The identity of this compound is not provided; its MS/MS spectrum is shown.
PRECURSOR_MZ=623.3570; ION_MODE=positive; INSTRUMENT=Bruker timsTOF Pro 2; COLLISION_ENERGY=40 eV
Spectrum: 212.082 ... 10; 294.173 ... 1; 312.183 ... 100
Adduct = [2M+H]+
Precursor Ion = C34H43N10O2+
Fragments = 312.183 C17H22N5O+; 212.082 C12H10N3O+
Formula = C17H21N5O
Smiles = Cc1ccc(Nc2cccc(C(=O)N3CCC(CN)C3)c2)nn1
